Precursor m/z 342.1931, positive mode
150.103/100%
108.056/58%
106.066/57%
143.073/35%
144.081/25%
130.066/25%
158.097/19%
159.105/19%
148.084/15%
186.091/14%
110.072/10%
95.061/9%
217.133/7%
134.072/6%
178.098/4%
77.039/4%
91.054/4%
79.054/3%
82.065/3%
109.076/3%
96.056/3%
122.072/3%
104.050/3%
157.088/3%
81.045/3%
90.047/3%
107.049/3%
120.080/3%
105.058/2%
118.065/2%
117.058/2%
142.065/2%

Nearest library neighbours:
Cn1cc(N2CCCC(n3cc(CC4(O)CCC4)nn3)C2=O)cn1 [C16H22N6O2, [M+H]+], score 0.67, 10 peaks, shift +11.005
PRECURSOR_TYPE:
[M+H]+
Top-ranked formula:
C18H23N5O2
Groups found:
amide, lactam, aniline nitrogen, benzene ring, pyrazole
In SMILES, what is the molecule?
CNC(=O)Cc1ccc(NC2CCCN(c3cnn(C)c3)C2=O)cc1
Title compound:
N-methyl-2-(4-{[1-(1-methyl-1H-pyrazol-4-yl)-2-oxopiperidin-3-yl]amino}phenyl)acetamide
Instrument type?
Bruker timsTOF Pro 2
Collision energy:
60 eV
CCS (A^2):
177.4
